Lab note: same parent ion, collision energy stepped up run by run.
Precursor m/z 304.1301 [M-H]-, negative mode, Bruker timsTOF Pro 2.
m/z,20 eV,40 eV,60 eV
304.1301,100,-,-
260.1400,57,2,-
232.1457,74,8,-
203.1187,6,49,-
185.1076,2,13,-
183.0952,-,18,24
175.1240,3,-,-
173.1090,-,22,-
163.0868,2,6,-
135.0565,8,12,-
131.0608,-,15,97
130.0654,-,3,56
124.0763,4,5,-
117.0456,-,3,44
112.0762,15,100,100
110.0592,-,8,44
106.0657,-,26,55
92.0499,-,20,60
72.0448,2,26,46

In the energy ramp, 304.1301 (C15H18N3O4-) starts as the base peak and 112.0762 (C6H10NO-) ends as it.
Candidate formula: C15H19N3O4. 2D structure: CNC(=O)C1CCC(C(=O)O)N(C(=O)c2ncccc2C)C1.
